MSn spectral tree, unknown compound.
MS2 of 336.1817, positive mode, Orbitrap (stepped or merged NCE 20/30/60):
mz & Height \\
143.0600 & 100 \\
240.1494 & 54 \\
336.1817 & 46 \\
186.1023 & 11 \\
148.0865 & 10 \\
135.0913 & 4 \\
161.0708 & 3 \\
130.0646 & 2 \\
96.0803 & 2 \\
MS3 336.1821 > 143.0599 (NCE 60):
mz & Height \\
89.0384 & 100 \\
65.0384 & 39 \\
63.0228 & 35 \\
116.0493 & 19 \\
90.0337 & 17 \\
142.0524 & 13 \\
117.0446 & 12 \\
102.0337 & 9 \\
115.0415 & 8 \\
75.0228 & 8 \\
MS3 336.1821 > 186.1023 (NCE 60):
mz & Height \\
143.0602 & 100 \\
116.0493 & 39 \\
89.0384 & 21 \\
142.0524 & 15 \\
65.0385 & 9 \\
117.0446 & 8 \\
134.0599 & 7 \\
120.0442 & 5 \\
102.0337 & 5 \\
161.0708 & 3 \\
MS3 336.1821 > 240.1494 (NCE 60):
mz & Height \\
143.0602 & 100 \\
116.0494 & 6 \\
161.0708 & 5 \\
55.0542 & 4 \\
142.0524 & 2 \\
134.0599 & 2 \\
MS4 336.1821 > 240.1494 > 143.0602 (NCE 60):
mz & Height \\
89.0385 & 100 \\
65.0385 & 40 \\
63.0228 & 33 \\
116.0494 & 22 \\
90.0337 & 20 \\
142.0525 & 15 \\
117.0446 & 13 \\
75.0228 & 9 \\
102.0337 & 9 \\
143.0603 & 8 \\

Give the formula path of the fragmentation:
C19H22N5O+ -(C10H15N3O)-> C9H7N2+
C19H22N5O+ -(C8H10N2O)-> C11H12N3+
C19H22N5O+ -(C4H4N2O)-> C15H18N3+ -(C6H11N)-> C9H7N2+
Adduct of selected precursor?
[M+H]+
Identify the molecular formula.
C19H21N5O
Which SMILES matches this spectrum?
c1cnc(OCC2CCCN(Cc3ccc4nccnc4c3)C2)cn1
